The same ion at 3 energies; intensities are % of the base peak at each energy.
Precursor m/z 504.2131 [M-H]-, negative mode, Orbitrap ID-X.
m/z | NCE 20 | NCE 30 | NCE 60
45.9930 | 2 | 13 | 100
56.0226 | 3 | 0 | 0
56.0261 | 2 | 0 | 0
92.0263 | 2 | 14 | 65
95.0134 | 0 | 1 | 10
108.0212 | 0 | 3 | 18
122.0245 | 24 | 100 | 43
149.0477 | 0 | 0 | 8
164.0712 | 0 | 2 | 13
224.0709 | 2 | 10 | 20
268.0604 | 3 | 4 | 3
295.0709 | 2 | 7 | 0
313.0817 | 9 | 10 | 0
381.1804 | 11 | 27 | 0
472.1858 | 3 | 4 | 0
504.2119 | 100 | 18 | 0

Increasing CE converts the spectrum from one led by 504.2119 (C28H30N3O6-) to one led by 45.9930 (NO2-).
Interpreted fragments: 381.1804 C22H25N2O4-, 313.0817 C16H13N2O5-, 224.0709 C14H10NO2-, 164.0712 C9H10NO2-, 122.0245 C6H4NO2-, 95.0134 C5H3O2-, 45.9930 NO2-
Assigned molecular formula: C28H31N3O6
What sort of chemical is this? Benzylpiperidines
Resolved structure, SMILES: N1(Cc2ccccc2)CCCC(OC(=O)C2=C(C)NC(C)=C(C(=O)OC)C2c2cccc([N+](=O)[O-])c2)C1
Name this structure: Benidipine
